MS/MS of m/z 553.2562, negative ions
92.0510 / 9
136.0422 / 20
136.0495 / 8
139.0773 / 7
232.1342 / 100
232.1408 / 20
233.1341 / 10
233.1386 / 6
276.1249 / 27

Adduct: [2M-H]-
Formula: C15H19NO4
Fragments: 276.1249 C15H18NO4-, 232.1342 C14H18NO2-, 139.0773 C8H11O2-, 136.0422 C7H6NO2-, 92.0510 C6H6N-
Smiles: O=C(CCC1CCOCC1)Nc1ccc(C(=O)O)cc1
Instrument: Bruker timsTOF Pro 2
Collision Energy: 60 eV
Ccs: 248.5
